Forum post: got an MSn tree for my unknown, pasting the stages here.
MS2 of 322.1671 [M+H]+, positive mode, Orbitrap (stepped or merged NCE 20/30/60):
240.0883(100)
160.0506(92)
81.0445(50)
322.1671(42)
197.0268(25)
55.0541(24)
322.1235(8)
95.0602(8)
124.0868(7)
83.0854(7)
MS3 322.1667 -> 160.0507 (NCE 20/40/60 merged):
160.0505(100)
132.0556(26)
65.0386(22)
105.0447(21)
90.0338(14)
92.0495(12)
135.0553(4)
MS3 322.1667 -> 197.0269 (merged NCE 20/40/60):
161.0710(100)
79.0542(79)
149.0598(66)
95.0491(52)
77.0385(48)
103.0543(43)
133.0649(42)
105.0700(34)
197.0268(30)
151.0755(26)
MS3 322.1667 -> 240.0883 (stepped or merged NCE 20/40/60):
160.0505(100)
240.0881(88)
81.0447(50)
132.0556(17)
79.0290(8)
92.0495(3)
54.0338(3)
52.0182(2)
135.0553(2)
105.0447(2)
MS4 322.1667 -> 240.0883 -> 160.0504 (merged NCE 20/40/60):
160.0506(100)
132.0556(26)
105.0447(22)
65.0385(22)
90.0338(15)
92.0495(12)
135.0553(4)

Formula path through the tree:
C18H20N5O+ -(C10H14N2)-> C8H6N3O+
C18H20N5O+ -(C6H10)-> C12H10N5O+ -(C4H4N2)-> C8H6N3O+
1. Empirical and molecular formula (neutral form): C18H19N5O
2. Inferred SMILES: O=C(Nc1nc2ccccc2n1C1CCCCC1)c1ccncn1
